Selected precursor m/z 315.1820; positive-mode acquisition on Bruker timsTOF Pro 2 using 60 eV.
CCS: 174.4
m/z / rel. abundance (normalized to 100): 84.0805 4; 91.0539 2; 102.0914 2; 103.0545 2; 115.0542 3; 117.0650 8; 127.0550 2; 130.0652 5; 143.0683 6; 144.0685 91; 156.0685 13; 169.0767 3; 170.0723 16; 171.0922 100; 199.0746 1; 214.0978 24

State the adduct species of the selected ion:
[M+H]+
Formula:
C17H22N4O2
Give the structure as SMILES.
CC(NC(=O)N1CCCC1CO)c1cccc(-n2ccnc2)c1
